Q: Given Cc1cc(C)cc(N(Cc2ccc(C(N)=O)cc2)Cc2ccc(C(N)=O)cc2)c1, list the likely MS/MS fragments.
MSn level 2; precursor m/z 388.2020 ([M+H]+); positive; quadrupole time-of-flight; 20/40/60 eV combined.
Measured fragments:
> 90.047,6
> 105.070,6
> 106.066,76
> 118.042,8
> 132.081,6
> 134.061,58
> 134.097,14
> 208.112,6
> 209.120,25
> 210.128,21
> 239.119,5
> 253.134,40
> 254.141,100
> 371.175,66
> 388.202,35
